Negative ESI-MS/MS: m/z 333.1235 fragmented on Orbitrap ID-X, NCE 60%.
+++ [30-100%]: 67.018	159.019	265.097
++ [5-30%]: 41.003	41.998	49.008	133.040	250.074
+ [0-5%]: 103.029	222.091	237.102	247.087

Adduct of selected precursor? [M-H]-
Elemental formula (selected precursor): C20H17N2O3-
Assign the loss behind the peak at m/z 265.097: C4H4O
Characteristic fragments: 41.998 = cyanate
Formula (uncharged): C20H18N2O3
RDB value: 13
Please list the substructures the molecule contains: amide; benzene ring; furan
Write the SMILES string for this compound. CCc1ccc(C(=O)Nc2cccc(NC(=O)c3ccco3)c2)cc1
